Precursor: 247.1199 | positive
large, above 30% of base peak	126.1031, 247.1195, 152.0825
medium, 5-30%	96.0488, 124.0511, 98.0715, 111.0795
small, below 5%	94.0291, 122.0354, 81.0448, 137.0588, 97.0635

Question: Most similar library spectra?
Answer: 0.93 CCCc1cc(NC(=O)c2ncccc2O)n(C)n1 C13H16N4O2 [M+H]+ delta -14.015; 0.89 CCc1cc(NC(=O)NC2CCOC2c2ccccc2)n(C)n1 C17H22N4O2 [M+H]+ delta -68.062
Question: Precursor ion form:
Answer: [M+H]+
Question: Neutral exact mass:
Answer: 246.1117
Question: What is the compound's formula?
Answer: C12H14N4O2
Question: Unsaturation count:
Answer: 8
Question: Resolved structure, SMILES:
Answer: CCc1cc(NC(=O)c2ncccc2O)n(C)n1
Question: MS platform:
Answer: Bruker timsTOF Pro 2
Question: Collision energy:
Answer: 20/40/60 eV combined
